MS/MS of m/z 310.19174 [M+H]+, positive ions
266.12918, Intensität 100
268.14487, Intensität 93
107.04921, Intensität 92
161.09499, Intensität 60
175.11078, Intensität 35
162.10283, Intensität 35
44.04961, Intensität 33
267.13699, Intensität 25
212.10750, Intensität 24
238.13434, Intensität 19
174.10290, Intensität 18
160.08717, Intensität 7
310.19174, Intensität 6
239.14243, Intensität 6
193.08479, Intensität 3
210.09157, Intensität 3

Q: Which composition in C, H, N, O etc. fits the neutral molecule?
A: C19H23N3O
Q: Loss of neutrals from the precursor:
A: C3H6 (propene) to 268.14487
Q: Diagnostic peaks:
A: 107.04921 = hydroxybenzyl
Q: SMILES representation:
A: CC(C)Oc1ccc(Cc2ccc(NC3=NCCN3)cc2)cc1
Q: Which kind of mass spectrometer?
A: Orbitrap ID-X
Q: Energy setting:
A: NCE 60%
